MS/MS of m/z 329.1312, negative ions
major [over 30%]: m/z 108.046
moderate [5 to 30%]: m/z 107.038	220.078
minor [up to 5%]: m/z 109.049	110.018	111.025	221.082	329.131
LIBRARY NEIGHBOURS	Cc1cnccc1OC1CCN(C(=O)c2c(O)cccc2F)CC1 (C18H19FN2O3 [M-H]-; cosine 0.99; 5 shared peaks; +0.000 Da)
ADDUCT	[M-H]-
FORMULA	C18H19FN2O3
SMILES	Cc1cnccc1OC1CCN(C(=O)c2cccc(F)c2O)CC1
INSTRUMENT	Bruker timsTOF Pro 2
COLLISION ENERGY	stepped 20/40/60 eV
CCS	182.1
